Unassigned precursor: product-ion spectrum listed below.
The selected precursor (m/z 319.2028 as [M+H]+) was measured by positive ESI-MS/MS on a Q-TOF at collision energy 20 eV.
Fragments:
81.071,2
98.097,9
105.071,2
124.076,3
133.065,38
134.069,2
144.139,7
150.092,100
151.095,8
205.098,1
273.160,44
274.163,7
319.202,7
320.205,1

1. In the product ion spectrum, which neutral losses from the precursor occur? C2H6O (ethanol) to 273.160
2. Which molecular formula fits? C18H26N2O3
3. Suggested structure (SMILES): CCOC1CC(CCNC(=O)NC2COc3ccccc3C2)C1
